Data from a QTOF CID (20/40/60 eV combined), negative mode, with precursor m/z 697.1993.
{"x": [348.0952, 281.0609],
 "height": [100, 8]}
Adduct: [2M-H]-
Formula: C17H14F3N3O2
